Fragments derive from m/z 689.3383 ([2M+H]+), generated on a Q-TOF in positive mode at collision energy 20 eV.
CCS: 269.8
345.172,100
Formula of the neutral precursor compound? C18H21FN4O2. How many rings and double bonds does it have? 10.
